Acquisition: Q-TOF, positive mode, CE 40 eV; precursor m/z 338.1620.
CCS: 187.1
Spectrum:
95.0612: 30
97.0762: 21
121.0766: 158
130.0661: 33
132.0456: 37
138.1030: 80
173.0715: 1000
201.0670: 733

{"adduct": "[M+H]+", "neutral_mass": "337.1539", "precursor_ion": "C18H20N5O2+", "fragments": "201.0670 C11H9N2O2+, 173.0715 C10H9N2O+, 121.0766 C7H9N2+", "formula": "C18H19N5O2", "rdbe": "12", "groups": "amide; benzene ring; pyrimidine", "smiles": "Cc1nccc(C(C)NC(=O)CCc2nc3ccccc3c(=O)[nH]2)n1"}
